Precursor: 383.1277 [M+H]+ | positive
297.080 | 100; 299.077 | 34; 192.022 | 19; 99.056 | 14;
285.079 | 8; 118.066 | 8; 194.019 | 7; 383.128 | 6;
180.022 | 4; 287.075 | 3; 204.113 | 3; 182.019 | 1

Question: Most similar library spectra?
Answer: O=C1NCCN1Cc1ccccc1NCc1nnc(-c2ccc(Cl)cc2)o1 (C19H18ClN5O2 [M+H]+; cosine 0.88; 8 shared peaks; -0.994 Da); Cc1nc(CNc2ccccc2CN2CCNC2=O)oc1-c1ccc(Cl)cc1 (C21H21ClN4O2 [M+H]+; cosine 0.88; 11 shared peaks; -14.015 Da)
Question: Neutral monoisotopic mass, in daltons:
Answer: 382.1197
Question: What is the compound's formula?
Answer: C20H19ClN4O2
Question: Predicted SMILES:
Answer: O=C1NCCN1Cc1ccccc1NCc1ncc(-c2ccccc2Cl)o1
Question: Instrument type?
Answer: Bruker timsTOF Pro 2
Question: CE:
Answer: 20 eV
Question: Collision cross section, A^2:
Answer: 190.6
